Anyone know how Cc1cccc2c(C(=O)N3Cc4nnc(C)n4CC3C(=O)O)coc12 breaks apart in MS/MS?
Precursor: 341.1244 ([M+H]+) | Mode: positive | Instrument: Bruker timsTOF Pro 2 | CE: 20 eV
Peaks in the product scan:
   Product m/z  Rel. Int. (%)          label
       96.0560            4.6        C4H6N3+
      137.0827            4.8        C6H9N4+
      159.0447          100.0       C10H7O2+
      165.0781            5.8       C7H9N4O+
      297.1354           13.6    C16H17N4O2+
      323.1145            5.8    C17H15N4O3+
      341.1251           39.7    C17H17N4O4+
Collision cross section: 181.3
